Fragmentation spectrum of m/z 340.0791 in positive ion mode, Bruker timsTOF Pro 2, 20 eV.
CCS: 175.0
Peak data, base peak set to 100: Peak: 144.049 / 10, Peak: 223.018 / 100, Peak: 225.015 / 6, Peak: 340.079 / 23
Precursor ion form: [M+H]+. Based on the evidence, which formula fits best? C14H17N3O3S2. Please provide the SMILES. CS(=O)(=O)c1nc(C(=O)N2CCCSCC2)c2ccccn12.
